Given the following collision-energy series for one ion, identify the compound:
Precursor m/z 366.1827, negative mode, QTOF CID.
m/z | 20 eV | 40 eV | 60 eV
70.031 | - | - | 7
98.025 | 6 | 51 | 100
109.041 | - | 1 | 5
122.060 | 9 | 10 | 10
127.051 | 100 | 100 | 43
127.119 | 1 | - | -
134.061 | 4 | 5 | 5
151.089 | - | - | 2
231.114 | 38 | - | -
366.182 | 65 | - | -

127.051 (C5H7N2O2-) rules the low-energy spectrum, and 98.025 (C4H4NO2-) rules the high-energy one.
Question: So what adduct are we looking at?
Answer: [M-H]-
Question: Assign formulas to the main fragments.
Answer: 231.114 C13H15N2O2-, 127.051 C5H7N2O2-, 122.060 C7H8NO-, 98.025 C4H4NO2-
Question: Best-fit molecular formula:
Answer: C21H25N3O3
Question: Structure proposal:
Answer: Cc1cc(C)c(CNC(=O)C2CC(=O)N(CCc3ccccc3)C2)c(=O)[nH]1
